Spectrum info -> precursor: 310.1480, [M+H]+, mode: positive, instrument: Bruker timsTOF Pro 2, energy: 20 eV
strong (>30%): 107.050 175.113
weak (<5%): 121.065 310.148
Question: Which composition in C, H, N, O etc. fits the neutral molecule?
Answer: C16H23NO3S
Question: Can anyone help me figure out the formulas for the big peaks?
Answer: 175.113 C12H15O+; 107.050 C7H7O+
Question: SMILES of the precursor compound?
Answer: O=S1(=O)CCN(Cc2ccccc2OC2CCCC2)CC1
